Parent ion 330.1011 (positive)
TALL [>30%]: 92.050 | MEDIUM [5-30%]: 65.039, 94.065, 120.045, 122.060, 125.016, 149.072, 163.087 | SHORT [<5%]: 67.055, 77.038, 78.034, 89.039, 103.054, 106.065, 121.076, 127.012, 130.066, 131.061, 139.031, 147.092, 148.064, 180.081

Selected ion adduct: [M+H]+
Give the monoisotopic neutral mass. 329.0931
Formulas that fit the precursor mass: C9H18Cl2FN7O (+1.3 ppm), C17H16ClN3O2 (+2.2 ppm), C15H15N5O2S (-2.5 ppm); 61 CHNOPSFCl formulas within 10 ppm
Formula: C17H16ClN3O2
Annotated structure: Cc1cncc(C(=O)N2CCNC(=O)C2c2ccccc2Cl)c1
Instrument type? Bruker timsTOF Pro 2
Energy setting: 60 eV
CCS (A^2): 174.0
